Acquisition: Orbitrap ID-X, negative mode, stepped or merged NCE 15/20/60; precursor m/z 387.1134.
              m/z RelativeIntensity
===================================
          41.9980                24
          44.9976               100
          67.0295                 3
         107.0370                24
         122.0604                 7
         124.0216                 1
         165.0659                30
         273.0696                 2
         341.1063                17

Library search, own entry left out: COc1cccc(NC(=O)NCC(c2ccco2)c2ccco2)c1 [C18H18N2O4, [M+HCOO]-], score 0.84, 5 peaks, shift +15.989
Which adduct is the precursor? [M+HCOO]-
Determine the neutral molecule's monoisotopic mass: 342.1150
Candidate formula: C17H18N4O2S
Main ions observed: 341.1063 C17H17N4O2S-, 41.9980 CNO-
Any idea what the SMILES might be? c1(OC)ccccc1NC(=O)NCC(c1cccs1)n1cccn1
